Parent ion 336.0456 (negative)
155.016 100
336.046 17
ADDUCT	[M-H]-
NEUTRAL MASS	337.0539
FORMULA	C16H16ClNO3S
SMILES	Cc1ccc(S(=O)(=O)CCC(=O)Nc2ccc(Cl)cc2)cc1
INSTRUMENT	Orbitrap ID-X
COLLISION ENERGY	NCE 20
